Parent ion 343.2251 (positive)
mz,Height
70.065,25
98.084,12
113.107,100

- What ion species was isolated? [M+H]+
- Which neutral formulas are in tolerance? C18H26N6O (+3.0 ppm), C18H34N2S2 (+4.3 ppm), C14H32ClFN4O2 (-5.7 ppm), C15H30N6OS (-6.9 ppm), C19H31FO4 (-8.2 ppm); 25 CHNOPSFCl formulas within 10 ppm
- Which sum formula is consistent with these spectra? C18H26N6O
- 2D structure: CN1CCN(CC(=O)N2CCN(c3cccc4[nH]ncc34)CC2)CC1
- MS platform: Bruker timsTOF Pro 2
- Energy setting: 40 eV
- CCS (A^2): 191.2
